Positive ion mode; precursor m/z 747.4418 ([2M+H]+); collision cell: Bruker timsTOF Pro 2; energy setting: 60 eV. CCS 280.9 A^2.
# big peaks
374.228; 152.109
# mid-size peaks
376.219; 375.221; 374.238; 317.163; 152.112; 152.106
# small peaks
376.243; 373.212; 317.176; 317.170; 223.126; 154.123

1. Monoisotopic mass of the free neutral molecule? 373.2188
2. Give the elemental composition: C21H31N3OS
3. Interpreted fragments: 154.123 C9H16NO+; 152.106 C9H14NO+
4. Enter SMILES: O=C(C1CCN(C2CC2)CC1)N1CCCC(c2nc3c(s2)CCCC3)C1
5. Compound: 2-[1-(1-cyclopropylpiperidine-4-carbonyl)piperidin-3-yl]-4,5,6,7-tetrahydro-1,3-benzothiazole
